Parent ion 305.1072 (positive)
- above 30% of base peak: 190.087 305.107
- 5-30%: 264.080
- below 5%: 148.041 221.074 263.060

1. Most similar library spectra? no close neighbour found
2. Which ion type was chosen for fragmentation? [M+H]+
3. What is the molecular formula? C14H16N4O2S
4. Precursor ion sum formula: C14H17N4O2S+
5. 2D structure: Cc1nsc(NC(=O)c2ccc(C(=O)NC(C)C)cc2)n1
6. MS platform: Bruker timsTOF Pro 2
7. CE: 20 eV
8. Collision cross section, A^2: 180.3
